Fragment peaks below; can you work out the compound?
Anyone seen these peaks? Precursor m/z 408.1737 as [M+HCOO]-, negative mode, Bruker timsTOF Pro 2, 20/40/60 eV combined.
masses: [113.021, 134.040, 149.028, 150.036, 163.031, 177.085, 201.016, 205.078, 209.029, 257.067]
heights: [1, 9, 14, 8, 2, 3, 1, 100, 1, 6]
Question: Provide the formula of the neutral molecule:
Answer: C19H23F2N3O2
Question: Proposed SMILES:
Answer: C(C)c1onc(CC)c1CNC(=O)N(Cc1ccc(F)cc1F)C1CC1
Question: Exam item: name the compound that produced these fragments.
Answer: 1-cyclopropyl-3-[(3,5-diethyl-1,2-oxazol-4-yl)methyl]-1-[(2,4-difluorophenyl)methyl]urea
